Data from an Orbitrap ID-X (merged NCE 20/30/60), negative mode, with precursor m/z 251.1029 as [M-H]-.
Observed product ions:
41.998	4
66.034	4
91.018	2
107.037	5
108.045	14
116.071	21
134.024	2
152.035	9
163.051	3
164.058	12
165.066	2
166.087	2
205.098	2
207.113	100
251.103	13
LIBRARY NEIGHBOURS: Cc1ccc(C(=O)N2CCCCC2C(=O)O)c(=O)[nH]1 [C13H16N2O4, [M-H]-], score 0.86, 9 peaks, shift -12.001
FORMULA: C12H16N2O4
NEUTRAL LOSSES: CO2 (carbon dioxide) to 207.113
DIAGNOSTIC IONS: 41.998 = cyanate
GROUPS: carboxylic acid; amide; pyridine
SMILES: CCCN(CC(=O)O)C(=O)c1ccc(C)[nH]c1=O
